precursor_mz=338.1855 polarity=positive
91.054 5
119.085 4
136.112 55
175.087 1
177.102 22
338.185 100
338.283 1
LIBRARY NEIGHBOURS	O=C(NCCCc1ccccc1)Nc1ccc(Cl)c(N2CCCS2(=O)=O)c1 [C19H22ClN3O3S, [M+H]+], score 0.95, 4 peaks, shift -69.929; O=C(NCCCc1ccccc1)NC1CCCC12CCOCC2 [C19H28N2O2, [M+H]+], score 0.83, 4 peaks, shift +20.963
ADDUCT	[M+H]+
FORMULA	C20H23N3O2
PRECURSOR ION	C20H24N3O2+
SMILES	CCN1C(=O)Cc2cc(NC(=O)NCCCc3ccccc3)ccc21
INSTRUMENT	Orbitrap ID-X
COLLISION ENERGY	20% (normalized)
